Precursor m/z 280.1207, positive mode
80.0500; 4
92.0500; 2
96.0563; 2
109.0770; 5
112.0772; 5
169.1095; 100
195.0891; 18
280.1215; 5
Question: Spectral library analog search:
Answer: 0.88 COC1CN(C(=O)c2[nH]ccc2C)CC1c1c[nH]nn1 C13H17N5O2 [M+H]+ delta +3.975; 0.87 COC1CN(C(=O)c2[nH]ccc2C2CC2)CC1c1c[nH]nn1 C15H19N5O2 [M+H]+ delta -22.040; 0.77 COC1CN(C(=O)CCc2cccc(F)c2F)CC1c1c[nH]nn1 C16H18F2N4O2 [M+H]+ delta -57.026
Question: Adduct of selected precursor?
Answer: [M+H]+
Question: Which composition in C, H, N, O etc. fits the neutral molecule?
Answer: C12H14FN5O2
Question: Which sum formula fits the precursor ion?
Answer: C12H15FN5O2+
Question: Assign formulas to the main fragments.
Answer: 195.0891 C8H11N4O2+; 112.0772 C6H10NO+; 80.0500 C5H6N+
Question: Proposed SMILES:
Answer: COC1CN(C(=O)c2cc(F)c[nH]2)CC1c1c[nH]nn1
Question: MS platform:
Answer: Bruker timsTOF Pro 2
Question: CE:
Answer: 20 eV
Question: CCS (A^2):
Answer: 160.4
